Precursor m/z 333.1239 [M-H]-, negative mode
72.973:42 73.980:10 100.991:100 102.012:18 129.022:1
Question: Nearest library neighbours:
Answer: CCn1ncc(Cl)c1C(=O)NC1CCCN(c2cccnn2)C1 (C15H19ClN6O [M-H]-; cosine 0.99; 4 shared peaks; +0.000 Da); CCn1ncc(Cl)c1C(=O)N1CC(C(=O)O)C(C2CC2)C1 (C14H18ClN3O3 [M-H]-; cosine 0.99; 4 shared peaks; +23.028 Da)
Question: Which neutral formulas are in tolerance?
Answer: C15H19ClN6O (+0.9 ppm), C13H18N8OS (-3.7 ppm), C14H23ClN2O5 (+4.9 ppm), C8H15F5N8O (+6.8 ppm); 64 CHNOPSFCl formulas within 10 ppm
Question: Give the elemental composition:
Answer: C15H19ClN6O
Question: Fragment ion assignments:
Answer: 100.991 C3H2ClN2-
Question: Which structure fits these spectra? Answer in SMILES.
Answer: CCn1ncc(Cl)c1C(=O)NCC1CCCN1c1cccnn1
Question: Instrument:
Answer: Bruker timsTOF Pro 2
Question: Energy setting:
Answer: 60 eV
Question: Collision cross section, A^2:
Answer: 179.7
